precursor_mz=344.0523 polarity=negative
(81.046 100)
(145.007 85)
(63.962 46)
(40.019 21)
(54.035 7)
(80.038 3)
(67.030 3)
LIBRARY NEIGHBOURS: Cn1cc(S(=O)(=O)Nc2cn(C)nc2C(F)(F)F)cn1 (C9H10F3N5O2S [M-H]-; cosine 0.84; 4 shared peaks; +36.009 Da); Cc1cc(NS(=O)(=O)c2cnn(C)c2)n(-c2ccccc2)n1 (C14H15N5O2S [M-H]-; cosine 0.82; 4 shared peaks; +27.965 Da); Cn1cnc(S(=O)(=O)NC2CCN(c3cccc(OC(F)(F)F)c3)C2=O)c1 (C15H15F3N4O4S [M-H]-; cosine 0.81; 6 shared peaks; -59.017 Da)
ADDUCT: [M-H]-
FORMULA: C13H13F2N3O4S
FRAGMENTS: 145.007 C4H5N2O2S-; 81.046 C4H5N2-; 80.038 C4H4N2-; 63.962 O2S-; 40.019 C2H2N-
SMILES: n1cn(C)cc1S(=O)(=O)N(C)C(C(=O)O)c1c(F)cccc1F
INSTRUMENT: Orbitrap ID-X, MSn scans merged into one pseudo-MS2
COLLISION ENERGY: stepped or merged NCE 15/20/40/60
